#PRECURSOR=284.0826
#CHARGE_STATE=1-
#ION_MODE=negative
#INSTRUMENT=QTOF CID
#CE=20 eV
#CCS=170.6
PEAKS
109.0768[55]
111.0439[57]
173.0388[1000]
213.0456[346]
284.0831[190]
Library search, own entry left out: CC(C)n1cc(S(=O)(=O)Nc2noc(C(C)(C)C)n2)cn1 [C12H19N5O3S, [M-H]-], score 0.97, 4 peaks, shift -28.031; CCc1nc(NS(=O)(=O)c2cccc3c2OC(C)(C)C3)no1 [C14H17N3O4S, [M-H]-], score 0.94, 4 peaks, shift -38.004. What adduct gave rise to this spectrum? [M-H]-. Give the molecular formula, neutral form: C10H15N5O3S. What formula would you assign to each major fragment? 173.0388 C6H9N2O2S-; 109.0768 C6H9N2-. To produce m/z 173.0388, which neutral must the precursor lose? C4H5N3O. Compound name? N-(5-ethyl-1,2,4-oxadiazol-3-yl)-1-(propan-2-yl)-1H-imidazole-4-sulfonamide. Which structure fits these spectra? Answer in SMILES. CCc1nc(NS(=O)(=O)c2cn(C(C)C)cn2)no1.
